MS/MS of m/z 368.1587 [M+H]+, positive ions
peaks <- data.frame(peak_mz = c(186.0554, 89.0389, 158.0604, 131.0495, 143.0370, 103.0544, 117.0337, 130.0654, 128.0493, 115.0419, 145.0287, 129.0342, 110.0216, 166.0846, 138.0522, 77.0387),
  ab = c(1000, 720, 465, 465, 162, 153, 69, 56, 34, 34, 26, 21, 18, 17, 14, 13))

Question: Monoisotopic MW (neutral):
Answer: 367.1508
Question: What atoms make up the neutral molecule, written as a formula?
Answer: C18H20F3N3O2
Question: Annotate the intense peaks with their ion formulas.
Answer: 186.0554 C11H8NO2+, 158.0604 C10H8NO+, 143.0370 C9H5NO+, 130.0654 C9H8N+, 128.0493 C9H6N+
Question: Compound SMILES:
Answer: C(F)(F)(F)CN1CCCC(NC(=O)c2cn(C)c(=O)c3ccccc23)C1
Question: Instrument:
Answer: Bruker timsTOF Pro 2
Question: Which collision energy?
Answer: 60 eV
Question: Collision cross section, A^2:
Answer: 185.1
